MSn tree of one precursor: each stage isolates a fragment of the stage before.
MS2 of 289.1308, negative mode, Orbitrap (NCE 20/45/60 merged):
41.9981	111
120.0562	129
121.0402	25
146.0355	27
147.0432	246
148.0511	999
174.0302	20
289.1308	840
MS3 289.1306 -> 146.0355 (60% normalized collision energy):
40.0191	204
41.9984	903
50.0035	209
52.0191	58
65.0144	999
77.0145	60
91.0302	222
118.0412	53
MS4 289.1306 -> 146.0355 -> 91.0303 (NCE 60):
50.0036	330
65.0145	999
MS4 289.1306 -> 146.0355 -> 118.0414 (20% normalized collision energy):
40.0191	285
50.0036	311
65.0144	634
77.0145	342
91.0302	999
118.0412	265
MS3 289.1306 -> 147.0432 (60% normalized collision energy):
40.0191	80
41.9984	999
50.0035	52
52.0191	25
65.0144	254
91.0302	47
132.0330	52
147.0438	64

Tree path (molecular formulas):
C14H17N4O3- -(C7H13NO2)-> C7H4N3O- -(C2HNO)-> C5H3N2-
C14H17N4O3- -(C7H13NO2)-> C7H4N3O- -(CO)-> C6H4N3-
C14H17N4O3- -(C7H12NO2)-> C7H5N3O-
ADDUCT	[M-H]-
FORMULA	C14H18N4O3
SMILES	O=C(CN1CCCC1CO)Nc1ccc2[nH]c(=O)[nH]c2c1
